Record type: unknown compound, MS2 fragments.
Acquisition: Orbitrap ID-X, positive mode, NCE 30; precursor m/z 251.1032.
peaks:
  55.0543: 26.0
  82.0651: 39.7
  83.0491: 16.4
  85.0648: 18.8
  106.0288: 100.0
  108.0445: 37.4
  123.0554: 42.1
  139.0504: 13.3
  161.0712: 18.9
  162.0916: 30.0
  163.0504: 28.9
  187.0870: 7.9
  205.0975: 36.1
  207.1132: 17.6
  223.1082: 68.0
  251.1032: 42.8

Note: [M+H]+ assumed; M = 251.1032 - 1.0073 = 250.0959 Da.
Even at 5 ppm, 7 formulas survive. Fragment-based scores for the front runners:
C12H14N2O4 +2.3 ppm, 100%
C9H15FN2O5 -2.3 ppm, 20%
C13H10N6 -3.1 ppm, 13%
C10H16F2N2OS +3.1 ppm, 50%
C10H19O5P -4.3 ppm, 12%
Since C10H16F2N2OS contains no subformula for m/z 205.0975, and C12H14N2O4 yields C11H13N2O2+, the latter is preferred.
C12H14N2O4 accounts for the largest share of fragment intensity and is selected (+2.3 ppm, RDBE 7).
Taking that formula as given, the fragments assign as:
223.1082 C11H15N2O3+, loss of carbon monoxide (CO)
205.0975 C11H13N2O2+, loss of formic acid (or H2O + CO) (CH2O2)
163.0504 C8H7N2O2+, loss of C4H8O2
123.0554 C6H7N2O+, loss of C6H8O3
108.0445 C6H6NO+, loss of C6H9NO3
106.0288 C6H4NO+, loss of C6H11NO3
82.0651 C5H8N+, loss of C7H7NO4
Our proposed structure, O1CCCC1CNC(=O)c1ccnc(C(=O)O)c1, matches the formula C12H14N2O4.
